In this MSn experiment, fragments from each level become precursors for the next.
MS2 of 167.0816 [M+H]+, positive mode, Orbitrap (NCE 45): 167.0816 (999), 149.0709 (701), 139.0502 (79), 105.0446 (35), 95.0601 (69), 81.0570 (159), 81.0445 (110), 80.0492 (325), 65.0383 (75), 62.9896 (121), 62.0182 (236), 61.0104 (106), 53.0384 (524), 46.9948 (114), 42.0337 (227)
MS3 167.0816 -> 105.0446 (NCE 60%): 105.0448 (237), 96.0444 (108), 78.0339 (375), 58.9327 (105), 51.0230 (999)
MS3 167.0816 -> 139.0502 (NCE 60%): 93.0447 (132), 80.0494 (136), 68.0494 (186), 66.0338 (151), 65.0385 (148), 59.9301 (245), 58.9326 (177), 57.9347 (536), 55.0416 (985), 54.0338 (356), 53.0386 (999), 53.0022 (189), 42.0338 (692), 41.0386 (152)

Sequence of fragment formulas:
C8H11N2O2+ -(C2H6O2)-> C6H5N2+
C8H11N2O2+ -(C2H4)-> C6H7N2O2+
{"formula": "C8H10N2O2", "smiles": "Cn1nc(C(=O)O)cc1C1CC1"}
